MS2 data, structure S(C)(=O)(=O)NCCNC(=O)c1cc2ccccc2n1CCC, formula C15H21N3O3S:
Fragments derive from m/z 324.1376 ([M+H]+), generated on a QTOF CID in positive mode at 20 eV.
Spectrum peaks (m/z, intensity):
High: 186.092 [C12H12NO+] | Mid: 87.056 [C3H7N2O+] / 160.113 [C11H14N+] | Low: 165.034
